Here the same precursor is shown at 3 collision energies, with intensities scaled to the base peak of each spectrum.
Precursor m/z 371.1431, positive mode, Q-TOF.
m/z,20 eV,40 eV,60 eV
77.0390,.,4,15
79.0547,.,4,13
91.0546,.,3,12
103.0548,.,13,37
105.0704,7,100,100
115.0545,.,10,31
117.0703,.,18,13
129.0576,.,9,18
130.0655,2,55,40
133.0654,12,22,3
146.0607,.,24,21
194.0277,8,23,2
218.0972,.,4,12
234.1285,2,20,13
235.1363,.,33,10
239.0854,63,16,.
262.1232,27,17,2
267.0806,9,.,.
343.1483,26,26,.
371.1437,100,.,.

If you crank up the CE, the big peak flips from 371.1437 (C20H23N2O3S+) to 105.0704 (C8H9+).
1. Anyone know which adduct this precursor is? [M+H]+
2. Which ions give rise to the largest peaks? 343.1483 C19H23N2O2S+, 262.1232 C18H16NO+, 234.1285 C17H16N+, 218.0972 C16H12N+, 194.0277 C9H8NO2S+, 146.0607 C9H8NO+, 133.0654 C9H9O+, 130.0655 C9H8N+
3. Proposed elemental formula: C20H22N2O3S
4. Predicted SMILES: CN(C)S(=O)(=O)c1cccc2c1CCN(C(=O)C1Cc3ccccc31)C2
